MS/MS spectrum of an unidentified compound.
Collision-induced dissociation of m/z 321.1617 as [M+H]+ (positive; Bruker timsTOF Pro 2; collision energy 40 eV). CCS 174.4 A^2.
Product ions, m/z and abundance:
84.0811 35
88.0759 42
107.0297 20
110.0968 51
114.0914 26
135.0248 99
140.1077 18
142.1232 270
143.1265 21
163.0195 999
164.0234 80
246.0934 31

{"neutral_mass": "320.1536", "diagnostic_ions": "84.0811 = tetrahydropyridinium (piperidine type)", "formula": "C17H21FN2O3", "rdbe": "8", "smiles": "C1CC(NC(=O)c2ccc(F)c3occc23)CCN1CCOC"}
